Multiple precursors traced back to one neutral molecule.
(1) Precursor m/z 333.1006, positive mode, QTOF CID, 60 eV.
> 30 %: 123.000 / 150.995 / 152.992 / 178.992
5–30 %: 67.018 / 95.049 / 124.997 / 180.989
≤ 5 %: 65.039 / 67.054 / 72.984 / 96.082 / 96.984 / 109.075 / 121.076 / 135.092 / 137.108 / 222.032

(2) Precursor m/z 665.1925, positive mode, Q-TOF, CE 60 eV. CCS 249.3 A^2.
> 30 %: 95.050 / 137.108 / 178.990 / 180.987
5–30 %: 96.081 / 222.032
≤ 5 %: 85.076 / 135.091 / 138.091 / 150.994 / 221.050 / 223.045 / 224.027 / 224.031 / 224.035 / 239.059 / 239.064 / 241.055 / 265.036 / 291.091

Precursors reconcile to 332.0933 from 333.1006 as [M+H]+, 332.0926 from 665.1925 as [2M+H]+.
Empirical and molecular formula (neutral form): C17H17ClN2O3. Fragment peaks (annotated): from the [M+H]+ precursor, 150.995 C8H4ClO+; 135.092 C8H11N2+; 123.000 C7H4Cl+; 95.049 C6H7O+; 67.018 C4H3O+. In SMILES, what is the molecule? O=C1CC2(CCC2)N(C(=O)c2ccc(Cl)c3occc23)CCN1.
